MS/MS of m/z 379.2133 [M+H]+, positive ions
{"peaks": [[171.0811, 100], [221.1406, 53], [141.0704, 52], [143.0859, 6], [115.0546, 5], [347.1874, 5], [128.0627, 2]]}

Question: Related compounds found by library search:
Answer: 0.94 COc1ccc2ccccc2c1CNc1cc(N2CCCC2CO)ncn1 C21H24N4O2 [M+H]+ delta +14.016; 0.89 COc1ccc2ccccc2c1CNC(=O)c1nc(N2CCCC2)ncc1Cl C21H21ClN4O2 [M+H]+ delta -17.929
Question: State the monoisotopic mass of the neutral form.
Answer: 378.2056
Question: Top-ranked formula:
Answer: C22H26N4O2
Question: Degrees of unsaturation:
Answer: 12
Question: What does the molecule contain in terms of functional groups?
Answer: alcohol, methoxy, benzene ring, piperidine, pyrimidine
Question: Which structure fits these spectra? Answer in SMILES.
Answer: COc1ccc2ccccc2c1CNc1cc(N2CCCC(CO)C2)ncn1
Question: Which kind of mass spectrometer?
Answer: Bruker timsTOF Pro 2
Question: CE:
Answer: 40 eV
Question: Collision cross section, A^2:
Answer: 195.2
